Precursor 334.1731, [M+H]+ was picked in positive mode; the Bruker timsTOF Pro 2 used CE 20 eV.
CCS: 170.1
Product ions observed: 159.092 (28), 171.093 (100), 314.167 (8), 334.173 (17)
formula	C18H21F2N3O
groups	amide; benzene ring; pyrazole
smiles	Cc1cc(-n2cccn2)ccc1CNC(=O)CC1CCC(F)(F)C1
